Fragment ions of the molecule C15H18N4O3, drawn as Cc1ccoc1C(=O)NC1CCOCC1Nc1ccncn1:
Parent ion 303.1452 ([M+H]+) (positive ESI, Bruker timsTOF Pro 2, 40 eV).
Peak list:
dominant: [96.0562 [C4H6N3+] 109.0292 [C6H5O2+] 178.0981 [C9H12N3O+]]
intermediate: [83.0495 [C5H7O+] 108.0563 [C5H6N3+] 148.0873 [C8H10N3+] 150.0665 [C7H8N3O+] 160.0877 [C9H10N3+]]
